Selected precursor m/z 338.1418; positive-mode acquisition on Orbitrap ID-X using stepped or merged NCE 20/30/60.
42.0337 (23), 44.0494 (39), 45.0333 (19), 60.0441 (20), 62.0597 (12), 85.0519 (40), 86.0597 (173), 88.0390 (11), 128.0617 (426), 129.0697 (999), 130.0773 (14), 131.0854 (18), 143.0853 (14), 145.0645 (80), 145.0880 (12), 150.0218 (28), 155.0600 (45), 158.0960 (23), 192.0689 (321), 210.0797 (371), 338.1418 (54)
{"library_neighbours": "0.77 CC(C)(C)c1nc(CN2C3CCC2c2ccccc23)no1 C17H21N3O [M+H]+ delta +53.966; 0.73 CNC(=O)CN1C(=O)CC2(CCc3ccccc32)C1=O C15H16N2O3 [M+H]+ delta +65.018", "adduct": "[M+H]+", "candidate_formulas": "C17H23NO4S (-0.8 ppm), C14H21F2NO6 (+2.5 ppm), C8H22F3N7S2 (+4.5 ppm); 26 CHNOPSFCl formulas within 5 ppm", "formula": "C17H23NO4S", "precursor_ion": "C17H24NO4S+", "fragments": "210.0797 C7H16NO4S+, 129.0697 C10H9+, 128.0617 C10H8+", "smiles": "CC(C)S(=O)(=O)CC(=O)N1CCOC2(CCc3ccccc32)C1"}
